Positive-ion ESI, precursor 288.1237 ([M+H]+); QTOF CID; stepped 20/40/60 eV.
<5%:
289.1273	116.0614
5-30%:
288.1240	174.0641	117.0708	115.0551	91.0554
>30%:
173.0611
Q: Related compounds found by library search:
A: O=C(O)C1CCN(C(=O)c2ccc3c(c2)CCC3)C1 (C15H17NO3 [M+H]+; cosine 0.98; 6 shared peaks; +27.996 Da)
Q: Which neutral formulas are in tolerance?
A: C11H20F3NO2S (-0.9 ppm), C16H17NO4 (+2.3 ppm), C14H19F2NOS (+3.1 ppm), C16H18ClN3 (-8.7 ppm), C9H22FN3O2S2 (+9.3 ppm); 30 CHNOPSFCl formulas within 10 ppm
Q: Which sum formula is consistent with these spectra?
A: C16H17NO4
Q: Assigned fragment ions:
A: 173.0611 C11H9O2+; 117.0708 C9H9+; 115.0551 C9H7+
Q: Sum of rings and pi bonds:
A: 9
Q: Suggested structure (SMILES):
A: Cc1c(C(=O)N2CCC(C(=O)O)C2)oc2c(C)cccc12
Q: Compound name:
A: 1-(3,7-dimethyl-1-benzofuran-2-carbonyl)pyrrolidine-3-carboxylic acid
